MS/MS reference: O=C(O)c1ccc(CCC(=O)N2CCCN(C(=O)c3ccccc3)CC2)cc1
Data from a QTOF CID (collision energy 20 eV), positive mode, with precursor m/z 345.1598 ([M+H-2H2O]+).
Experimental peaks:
strong: 232.1336 [C14H18NO2+]. medium: 84.0813 [C5H10N+],110.0604 [C6H8NO+],114.0355 [C8H4N+]. weak: 178.0865 [C10H12NO2+],214.1230 [C14H16NO+].
Collision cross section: 181.8
